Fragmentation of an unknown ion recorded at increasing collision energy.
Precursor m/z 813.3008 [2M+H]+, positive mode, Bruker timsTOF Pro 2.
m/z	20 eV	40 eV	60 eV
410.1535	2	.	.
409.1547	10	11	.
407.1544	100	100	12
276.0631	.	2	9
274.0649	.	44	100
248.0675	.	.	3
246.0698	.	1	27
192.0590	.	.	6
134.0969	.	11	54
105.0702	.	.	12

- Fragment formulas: 246.0698 C12H12N3OS+; 134.0969 C9H12N+; 105.0702 C8H9+
- Suggest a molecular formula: C22H22N4O2S
- Structural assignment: O=C(Nc1nnc(Cc2ccccc2)s1)C1CC(=O)N(CCc2ccccc2)C1
